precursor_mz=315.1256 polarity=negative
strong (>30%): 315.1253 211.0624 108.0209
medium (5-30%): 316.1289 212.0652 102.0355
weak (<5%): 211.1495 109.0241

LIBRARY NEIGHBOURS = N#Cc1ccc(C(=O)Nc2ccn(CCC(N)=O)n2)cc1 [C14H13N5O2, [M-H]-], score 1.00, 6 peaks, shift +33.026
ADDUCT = [M-H]-
NEUTRAL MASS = 316.1324
FORMULA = C19H16N4O
SMILES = N#Cc1ccc(C(=O)Nc2ccnn2CCc2ccccc2)cc1
INSTRUMENT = Bruker timsTOF Pro 2
COLLISION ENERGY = 20/40/60 eV combined
CCS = 177.4
